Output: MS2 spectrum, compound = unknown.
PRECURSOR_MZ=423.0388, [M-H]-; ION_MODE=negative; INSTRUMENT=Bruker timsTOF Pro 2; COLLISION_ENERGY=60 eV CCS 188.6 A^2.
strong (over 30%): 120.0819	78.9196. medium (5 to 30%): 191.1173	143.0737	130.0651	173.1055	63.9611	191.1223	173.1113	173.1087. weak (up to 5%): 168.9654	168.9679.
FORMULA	C18H21BrN2O3S
GROUPS	amide, sulfonamide, benzene ring, aryl bromide
SMILES	Cc1cccc(C)c1NC(=O)CN(C)S(=O)(=O)Cc1cccc(Br)c1
